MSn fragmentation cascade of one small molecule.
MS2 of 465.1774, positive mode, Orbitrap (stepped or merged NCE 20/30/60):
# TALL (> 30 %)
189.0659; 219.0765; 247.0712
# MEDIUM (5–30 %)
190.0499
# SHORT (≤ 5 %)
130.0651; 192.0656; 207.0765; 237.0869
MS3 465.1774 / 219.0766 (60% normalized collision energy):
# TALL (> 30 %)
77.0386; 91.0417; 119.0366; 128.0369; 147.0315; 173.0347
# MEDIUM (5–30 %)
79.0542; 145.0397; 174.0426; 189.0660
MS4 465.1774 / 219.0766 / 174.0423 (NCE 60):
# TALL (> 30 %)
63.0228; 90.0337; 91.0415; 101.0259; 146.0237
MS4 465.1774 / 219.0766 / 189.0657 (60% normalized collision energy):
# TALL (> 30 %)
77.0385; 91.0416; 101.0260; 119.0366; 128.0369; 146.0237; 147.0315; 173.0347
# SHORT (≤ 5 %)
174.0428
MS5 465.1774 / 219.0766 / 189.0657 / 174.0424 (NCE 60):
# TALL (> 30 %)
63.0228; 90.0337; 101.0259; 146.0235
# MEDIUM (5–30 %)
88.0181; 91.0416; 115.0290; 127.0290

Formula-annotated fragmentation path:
C24H25N4O6+, minus C13H14N2O3 gives C11H11N2O3+, minus C2H5O gives C9H6N2O2+
C24H25N4O6+, minus C13H14N2O3 gives C11H11N2O3+, minus CH2O gives C10H9N2O2+, minus CH3 gives C9H6N2O2+
adduct	[M+H]+
formula	C24H24N4O6
smiles	COC(=O)C(Cc1c[nH]c2ccccc12)NC(=O)Cn1cnc2cc(OC)c(OC)cc2c1=O
